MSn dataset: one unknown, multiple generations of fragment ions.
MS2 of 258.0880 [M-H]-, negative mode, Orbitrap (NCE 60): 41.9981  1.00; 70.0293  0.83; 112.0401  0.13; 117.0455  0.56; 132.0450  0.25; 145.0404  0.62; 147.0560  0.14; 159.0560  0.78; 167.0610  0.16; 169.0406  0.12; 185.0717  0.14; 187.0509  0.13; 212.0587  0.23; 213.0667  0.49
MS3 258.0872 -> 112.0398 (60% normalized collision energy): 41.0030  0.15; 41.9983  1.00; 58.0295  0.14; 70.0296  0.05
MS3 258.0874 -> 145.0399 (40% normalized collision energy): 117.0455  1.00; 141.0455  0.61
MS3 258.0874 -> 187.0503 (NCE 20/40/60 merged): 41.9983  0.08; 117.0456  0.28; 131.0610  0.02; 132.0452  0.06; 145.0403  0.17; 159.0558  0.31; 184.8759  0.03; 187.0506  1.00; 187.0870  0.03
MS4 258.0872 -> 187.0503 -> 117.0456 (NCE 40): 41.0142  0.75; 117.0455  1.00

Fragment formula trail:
C13H12N3O3- -(C8H6N2O)-> C5H6NO2-
C13H12N3O3- -(C5H7NO2)-> C8H5N2O-
C13H12N3O3- -(C3H5NO)-> C10H7N2O2- -(C3H2O2)-> C7H5N2-
FORMULA: C13H13N3O3
CLASS: Isoindoles and derivatives / Isoindolines
SMILES: Nc1cccc2c1CN(C1CCC(=O)NC1=O)C2=O
NAME: Lenalidomide
